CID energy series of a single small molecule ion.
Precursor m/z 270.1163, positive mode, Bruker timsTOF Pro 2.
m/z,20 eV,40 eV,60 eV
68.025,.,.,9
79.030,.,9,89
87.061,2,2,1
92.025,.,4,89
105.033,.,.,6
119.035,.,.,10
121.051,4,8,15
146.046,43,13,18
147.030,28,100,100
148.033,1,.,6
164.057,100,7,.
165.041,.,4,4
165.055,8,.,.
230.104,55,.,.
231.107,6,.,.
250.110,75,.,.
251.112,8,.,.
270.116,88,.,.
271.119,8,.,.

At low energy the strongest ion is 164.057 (C6H6N5O+), but at high energy 147.030 (C6H3N4O+) outgrows it.
adduct	[M+H]+
fragments	250.110 C11H13FN5O+, 230.104 C11H12N5O+, 164.057 C6H6N5O+, 147.030 C6H3N4O+, 146.046 C6H4N5+, 121.051 C5H5N4+
formula	C11H13F2N5O
smiles	CC(F)(F)C(C)(C)NC(=O)c1nc2ncccn2n1
